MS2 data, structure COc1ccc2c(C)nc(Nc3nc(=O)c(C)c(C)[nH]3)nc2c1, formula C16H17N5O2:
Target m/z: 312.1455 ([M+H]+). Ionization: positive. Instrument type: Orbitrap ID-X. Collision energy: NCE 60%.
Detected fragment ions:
55.0540 = 0.071, 69.0081 = 0.047, 70.0649 = 0.060, 81.0444 = 0.050 C4H5N2+,
98.0598 = 0.257, 123.0550 = 0.114 C6H7N2O+, 146.0599 = 0.106, 147.0788 = 0.053 C8H9N3+,
173.0710 = 0.253 C10H9N2O+, 175.0739 = 0.051 C9H9N3O+, 190.0975 = 0.525 C10H12N3O+, 191.0815 = 0.831,
215.0930 = 1.000, 216.0773 = 0.068, 269.1279 = 0.086
